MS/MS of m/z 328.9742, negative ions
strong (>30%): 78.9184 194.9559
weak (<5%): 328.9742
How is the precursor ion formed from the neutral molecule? [M-H]-. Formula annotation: C15H11BrN2S. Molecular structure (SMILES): Brc1ccc(Nc2nc(-c3ccccc3)cs2)cc1. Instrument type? Orbitrap ID-X. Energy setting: NCE 45.
